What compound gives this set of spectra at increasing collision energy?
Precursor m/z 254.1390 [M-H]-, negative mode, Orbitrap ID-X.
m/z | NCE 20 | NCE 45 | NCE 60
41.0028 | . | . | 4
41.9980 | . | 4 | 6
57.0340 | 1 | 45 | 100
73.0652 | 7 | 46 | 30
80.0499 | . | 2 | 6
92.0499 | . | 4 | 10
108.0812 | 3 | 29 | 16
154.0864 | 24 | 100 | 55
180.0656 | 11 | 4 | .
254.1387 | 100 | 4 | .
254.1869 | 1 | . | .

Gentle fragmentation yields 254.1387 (C13H20NO4-) as the main ion, while stronger fragmentation makes 57.0340 (C3H5O-) the main ion.
FRAGMENTS: 180.0656 C9H10NO3-, 154.0864 C8H12NO2-, 108.0812 C7H10N-, 73.0652 C4H9O-, 57.0340 C3H5O-
FORMULA: C13H21NO4
SMILES: CC(C)(C)OC(=O)N1CC2C(C1C(=O)O)C2(C)C
